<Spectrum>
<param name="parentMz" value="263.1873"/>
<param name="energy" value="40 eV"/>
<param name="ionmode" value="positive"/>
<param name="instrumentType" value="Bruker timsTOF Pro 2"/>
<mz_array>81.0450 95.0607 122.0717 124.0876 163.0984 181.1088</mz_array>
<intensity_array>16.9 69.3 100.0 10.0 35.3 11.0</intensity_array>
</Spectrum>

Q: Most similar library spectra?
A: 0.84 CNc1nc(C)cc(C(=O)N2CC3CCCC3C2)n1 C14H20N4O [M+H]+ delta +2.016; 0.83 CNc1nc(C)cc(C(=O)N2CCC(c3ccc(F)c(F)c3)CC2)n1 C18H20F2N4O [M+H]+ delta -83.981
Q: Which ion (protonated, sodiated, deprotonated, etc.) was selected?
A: [M+H]+
Q: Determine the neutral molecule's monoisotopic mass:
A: 262.1794
Q: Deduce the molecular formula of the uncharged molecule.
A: C14H22N4O
Q: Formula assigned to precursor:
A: C14H23N4O+
Q: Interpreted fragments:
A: 163.0984 C8H11N4+; 122.0717 C6H8N3+; 95.0607 C5H7N2+
Q: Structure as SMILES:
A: CNc1nc(C)cc(C(=O)N(C)C(C)C2(C)CC2)n1
